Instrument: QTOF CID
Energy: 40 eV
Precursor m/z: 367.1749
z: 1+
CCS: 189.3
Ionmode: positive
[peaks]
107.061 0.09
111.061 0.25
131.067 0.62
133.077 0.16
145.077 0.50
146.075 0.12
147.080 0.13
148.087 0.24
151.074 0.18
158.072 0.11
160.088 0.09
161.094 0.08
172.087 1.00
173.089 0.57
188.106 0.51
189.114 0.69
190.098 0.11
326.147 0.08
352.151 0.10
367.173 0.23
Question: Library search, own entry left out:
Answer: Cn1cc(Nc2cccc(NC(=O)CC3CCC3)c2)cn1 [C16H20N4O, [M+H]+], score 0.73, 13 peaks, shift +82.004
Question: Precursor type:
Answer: [M+H]+
Question: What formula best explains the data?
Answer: C18H21F3N4O
Question: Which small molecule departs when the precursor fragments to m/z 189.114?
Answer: C8H9F3O
Question: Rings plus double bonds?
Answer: 9
Question: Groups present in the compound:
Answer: amide, aniline nitrogen, benzene ring, pyrazole, trifluoromethyl
Question: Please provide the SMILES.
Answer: Cn1cc(Nc2cccc(NC(=O)C3CCCCC3C(F)(F)F)c2)cn1
